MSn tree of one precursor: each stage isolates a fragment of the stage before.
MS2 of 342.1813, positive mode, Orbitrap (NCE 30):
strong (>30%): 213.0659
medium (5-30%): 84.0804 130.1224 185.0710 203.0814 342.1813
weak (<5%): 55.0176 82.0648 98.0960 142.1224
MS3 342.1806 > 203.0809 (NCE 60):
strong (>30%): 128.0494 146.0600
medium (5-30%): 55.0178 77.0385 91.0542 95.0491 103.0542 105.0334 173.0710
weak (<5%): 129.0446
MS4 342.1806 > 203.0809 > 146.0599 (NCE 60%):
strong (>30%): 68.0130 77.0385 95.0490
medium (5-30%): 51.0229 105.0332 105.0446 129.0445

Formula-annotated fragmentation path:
C19H24N3O3+ -(C8H13NO)-> C11H11N2O2+ -(C2H3NO)-> C9H8NO+
{"adduct": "[M+H]+", "formula": "C19H23N3O3", "smiles": "CCOC1CCCN(C(=O)Cn2cnc(-c3ccccc3)cc2=O)C1"}
